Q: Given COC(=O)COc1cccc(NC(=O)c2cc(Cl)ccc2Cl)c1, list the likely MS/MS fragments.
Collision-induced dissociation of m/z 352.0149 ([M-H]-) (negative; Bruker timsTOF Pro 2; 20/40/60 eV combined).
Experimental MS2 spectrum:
**TALL (> 30 %)** 144.962 [C6H3Cl2-],146.025 [C8H4NO2-],352.015 [C16H12Cl2NO4-]
**MEDIUM (5–30 %)** 134.025 [C7H4NO2-],174.020 [C9H4NO3-],178.050 [C9H8NO3-],215.015,243.009
CCS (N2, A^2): 182.8
